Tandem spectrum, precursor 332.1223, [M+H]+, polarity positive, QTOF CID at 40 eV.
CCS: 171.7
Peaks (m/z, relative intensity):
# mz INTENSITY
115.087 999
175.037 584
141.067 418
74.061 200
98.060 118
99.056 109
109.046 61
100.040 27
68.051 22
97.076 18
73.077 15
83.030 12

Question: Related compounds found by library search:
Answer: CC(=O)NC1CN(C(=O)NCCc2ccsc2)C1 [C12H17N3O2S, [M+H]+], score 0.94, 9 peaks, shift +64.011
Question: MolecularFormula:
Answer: C14H16F3N3O3
Question: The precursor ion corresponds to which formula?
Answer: C14H17F3N3O3+
Question: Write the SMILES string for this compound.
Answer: CC(=O)NC1CN(C(=O)NCc2cccc(OC(F)(F)F)c2)C1
